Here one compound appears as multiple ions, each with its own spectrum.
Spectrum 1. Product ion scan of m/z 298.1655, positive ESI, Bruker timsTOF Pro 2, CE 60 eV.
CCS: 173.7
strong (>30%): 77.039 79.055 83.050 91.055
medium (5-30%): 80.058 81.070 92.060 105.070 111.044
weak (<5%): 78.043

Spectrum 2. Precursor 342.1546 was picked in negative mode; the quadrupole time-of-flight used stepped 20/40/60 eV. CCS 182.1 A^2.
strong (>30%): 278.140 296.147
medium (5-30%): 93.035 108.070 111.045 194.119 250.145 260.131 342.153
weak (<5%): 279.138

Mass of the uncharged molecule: 297.1582 from 298.1655 as [M+H]+, 297.1564 from 342.1546 as [M+HCOO]-.
{"formula": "C15H23NO5", "fragments": "from the [M+H]+ precursor, 91.055 C7H7+, 83.050 C5H7O+, 81.070 C6H9+, 79.055 C6H7+, 77.039 C6H5+", "smiles": "O=C(NC1CCOC(C2CC2)C1)C1=CC(O)C(O)C(O)C1", "name": "(3R,4S,5R)-N-(2-cyclopropyloxan-4-yl)-3,4,5-trihydroxycyclohex-1-ene-1-carboxamide"}
